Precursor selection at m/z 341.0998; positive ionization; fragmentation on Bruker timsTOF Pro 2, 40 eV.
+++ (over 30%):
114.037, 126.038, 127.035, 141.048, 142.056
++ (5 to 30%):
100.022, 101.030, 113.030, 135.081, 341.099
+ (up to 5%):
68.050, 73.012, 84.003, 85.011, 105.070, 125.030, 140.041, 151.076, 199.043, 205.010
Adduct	[M+H]+
Neutral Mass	340.0915
Candidate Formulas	C13H20ClF2N2O2P (+1.8 ppm), C15H20N2O3S2 (+2.9 ppm), C14H16N2O8 (+5.5 ppm); 93 CHNOPSFCl formulas within 10 ppm
Formula	C15H20N2O3S2
Fragments	142.056 C6H10N2S+, 141.048 C6H9N2S+, 126.038 C6H8NS+
Groups	methoxy, sulfonamide, benzene ring, thiazole
Smiles	Cc1nc(C)sc1CNS(=O)(=O)c1cc(C)c(OC)cc1C
